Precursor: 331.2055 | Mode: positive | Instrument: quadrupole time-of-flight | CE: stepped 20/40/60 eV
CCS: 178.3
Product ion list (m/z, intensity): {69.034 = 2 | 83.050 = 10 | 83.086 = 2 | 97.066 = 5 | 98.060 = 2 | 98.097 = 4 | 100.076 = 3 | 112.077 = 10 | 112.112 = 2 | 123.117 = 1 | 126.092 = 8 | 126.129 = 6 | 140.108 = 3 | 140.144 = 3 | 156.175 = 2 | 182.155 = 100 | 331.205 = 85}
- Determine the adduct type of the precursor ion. [M+H]+
- What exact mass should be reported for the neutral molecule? 330.1977
- Precursor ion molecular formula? C16H31N2O3S+
- List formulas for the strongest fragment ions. 182.155 C11H20NO+, 126.129 C8H16N+, 126.092 C7H12NO+, 112.077 C6H10NO+, 83.050 C5H7O+
- Fragment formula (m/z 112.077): C6H10NO+
- What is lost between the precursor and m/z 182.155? C5H11NO2S
- Molecular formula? C16H30N2O3S
- How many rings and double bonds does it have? 3
- Groups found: urea
- Canonical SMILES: CC1(C)CCN(C(=O)NCCS(=O)(=O)C2CC2)CC(C)(C)C1
- Annotated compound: N-[2-(cyclopropanesulfonyl)ethyl]-3,3,5,5-tetramethylazepane-1-carboxamide
